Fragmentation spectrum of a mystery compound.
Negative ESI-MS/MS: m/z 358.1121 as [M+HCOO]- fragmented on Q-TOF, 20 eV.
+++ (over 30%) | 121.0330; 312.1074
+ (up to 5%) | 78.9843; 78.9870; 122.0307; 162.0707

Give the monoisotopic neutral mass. 313.1148
Label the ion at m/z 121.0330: C4H9O2S-
Characteristic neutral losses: CH2O2 (formic acid from the adduct) to 312.1074
Which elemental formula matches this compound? C15H20FNO3S
Putative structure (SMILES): CCCS(=O)(=O)CC(=O)NCC1(c2cccc(F)c2)CC1
